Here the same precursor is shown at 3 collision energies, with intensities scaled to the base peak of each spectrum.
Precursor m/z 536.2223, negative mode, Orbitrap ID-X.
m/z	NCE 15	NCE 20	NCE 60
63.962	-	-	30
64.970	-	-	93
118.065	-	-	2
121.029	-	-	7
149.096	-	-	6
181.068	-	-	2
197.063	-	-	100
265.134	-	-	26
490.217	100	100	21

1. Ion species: [M+HCOO]-
2. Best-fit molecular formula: C28H33N3O3S
3. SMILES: c1cc(S(=O)(=O)NCc2ccc(C(=O)N3CCN(c4ccccc4)CC3)cc2)ccc1C(C)(C)C
